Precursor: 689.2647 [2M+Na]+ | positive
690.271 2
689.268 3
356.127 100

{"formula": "C18H20FNO4", "fragments": "356.127 C18H20FNNaO4+", "rdbe": "9", "instrument": "Bruker timsTOF Pro 2", "collision_energy": "20 eV", "ccs": "236.7"}
